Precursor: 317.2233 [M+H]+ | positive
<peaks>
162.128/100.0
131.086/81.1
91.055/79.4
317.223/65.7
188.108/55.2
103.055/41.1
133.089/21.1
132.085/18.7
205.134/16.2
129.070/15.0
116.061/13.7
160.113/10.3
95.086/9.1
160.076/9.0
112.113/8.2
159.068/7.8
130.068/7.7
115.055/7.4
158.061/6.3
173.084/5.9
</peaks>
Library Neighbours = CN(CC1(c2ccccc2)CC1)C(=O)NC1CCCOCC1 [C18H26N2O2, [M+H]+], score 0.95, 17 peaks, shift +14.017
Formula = C19H28N2O2
Fragments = 205.134 C12H17N2O+; 188.108 C12H14NO+; 162.128 C11H16N+; 133.089 C9H11N+; 131.086 C10H11+; 129.070 C10H9+; 103.055 C8H7+; 91.055 C7H7+
Smiles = CN(CC1(c2ccccc2)CC1)C(=O)NC1CCCC1CCO
Instrument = Bruker timsTOF Pro 2
Collision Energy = 20/40/60 eV combined
Ccs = 172.5
